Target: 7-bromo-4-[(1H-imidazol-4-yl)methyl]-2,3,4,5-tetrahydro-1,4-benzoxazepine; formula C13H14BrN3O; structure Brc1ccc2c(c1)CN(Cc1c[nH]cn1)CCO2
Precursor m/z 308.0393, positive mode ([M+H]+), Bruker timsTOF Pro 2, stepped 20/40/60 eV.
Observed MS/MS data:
mz,intensity,formula
81.0452,807,C4H5N2+
132.0574,49,C7H6N3+
149.0839,53,C9H11NO+
184.9602,28,C7H6BrO+
228.0022,999,C9H11BrNO+
308.0397,339,C13H15BrN3O+
Collision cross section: 161.1
